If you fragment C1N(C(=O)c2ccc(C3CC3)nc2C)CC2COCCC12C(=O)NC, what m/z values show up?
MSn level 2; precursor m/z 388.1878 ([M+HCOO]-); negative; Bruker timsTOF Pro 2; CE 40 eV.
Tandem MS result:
342.1810,19
285.1617,9
267.1501,58
255.1503,100
185.0719,4
176.0713,7
175.0877,44
154.0874,4
132.0824,16
126.0923,5
122.0613,2
97.0646,7
CCS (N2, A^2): 196.1
